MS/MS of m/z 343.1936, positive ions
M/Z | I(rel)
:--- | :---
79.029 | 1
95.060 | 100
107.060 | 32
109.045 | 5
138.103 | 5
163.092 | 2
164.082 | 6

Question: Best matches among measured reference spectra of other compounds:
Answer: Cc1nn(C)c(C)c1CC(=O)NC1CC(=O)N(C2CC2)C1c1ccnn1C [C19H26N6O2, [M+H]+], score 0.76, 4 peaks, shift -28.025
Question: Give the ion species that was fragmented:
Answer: [M+H]+
Question: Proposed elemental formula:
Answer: C19H23FN4O
Question: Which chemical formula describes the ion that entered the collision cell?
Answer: C19H24FN4O+
Question: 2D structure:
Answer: CN(CCc1cnccn1)C(=O)NC1CCC(c2cccc(F)c2)C1
Question: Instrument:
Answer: Bruker timsTOF Pro 2
Question: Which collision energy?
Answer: 40 eV
Question: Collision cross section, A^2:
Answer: 189.9
